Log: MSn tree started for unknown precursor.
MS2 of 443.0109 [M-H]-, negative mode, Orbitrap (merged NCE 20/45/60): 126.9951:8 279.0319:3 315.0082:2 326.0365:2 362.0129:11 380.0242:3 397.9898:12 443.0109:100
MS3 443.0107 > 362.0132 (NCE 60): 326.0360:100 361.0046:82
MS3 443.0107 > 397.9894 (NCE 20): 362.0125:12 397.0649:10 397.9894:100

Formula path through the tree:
C22H14Cl3N2O2- -(CH4ClNO)-> C21H10Cl2NO-
C22H14Cl3N2O2- -(CH3NO)-> C21H11Cl3NO-
1. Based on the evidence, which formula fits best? C22H15Cl3N2O2
2. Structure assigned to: ZT-1a
3. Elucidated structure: Cc1cc(C(C#N)c2ccc(Cl)cc2)c(Cl)cc1NC(=O)c1cc(Cl)ccc1O
